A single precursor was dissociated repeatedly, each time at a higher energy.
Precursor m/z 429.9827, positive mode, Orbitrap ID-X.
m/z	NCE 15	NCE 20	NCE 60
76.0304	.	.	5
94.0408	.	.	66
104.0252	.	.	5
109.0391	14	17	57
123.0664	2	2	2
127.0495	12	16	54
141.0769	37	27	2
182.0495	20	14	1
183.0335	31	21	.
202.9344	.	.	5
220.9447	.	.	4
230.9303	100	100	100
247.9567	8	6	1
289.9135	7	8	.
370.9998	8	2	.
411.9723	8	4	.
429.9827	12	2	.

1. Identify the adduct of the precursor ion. [M+H]+
2. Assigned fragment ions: 230.9303 C7H4IO+, 183.0335 C6H7N4OS+, 182.0495 C6H8N5S+, 141.0769 C5H9N4O+, 109.0391 C5H5N2O+
3. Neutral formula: C13H12IN5O2S
4. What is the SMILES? Cc1cc(C(=O)NNC(=S)NC(=O)c2ccccc2I)n[nH]1
